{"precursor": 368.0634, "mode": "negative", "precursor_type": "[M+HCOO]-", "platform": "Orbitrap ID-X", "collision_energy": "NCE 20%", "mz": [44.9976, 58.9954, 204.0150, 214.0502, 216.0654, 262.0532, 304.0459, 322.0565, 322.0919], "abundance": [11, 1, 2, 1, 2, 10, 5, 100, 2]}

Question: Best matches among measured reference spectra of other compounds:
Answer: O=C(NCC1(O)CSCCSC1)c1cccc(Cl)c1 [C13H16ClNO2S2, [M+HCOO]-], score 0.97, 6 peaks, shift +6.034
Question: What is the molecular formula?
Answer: C15H17NO3S2
Question: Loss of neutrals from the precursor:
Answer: CH2O2 (formic acid from the adduct) to 322.0565
Question: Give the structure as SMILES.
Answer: O=C(NCC1(O)CSCCSC1)c1cc2ccccc2o1
